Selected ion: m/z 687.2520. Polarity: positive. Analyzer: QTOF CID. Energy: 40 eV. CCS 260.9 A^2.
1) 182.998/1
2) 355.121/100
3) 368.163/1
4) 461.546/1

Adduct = [2M+Na]+
Neutral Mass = 332.1307
Formula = C16H20N4O2S
